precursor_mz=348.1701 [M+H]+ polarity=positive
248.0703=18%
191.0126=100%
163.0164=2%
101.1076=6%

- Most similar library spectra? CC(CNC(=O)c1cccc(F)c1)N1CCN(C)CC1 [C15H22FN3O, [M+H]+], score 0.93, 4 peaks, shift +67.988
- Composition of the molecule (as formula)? C16H21F4N3O
- Molecular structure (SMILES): CC(CNC(=O)c1ccc(F)c(C(F)(F)F)c1)N1CCN(C)CC1
- Compound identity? 4-fluoro-N-[2-(4-methylpiperazin-1-yl)propyl]-3-(trifluoromethyl)benzamide
- Which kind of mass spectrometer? Bruker timsTOF Pro 2
- Which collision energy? 40 eV
- CCS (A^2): 179.0
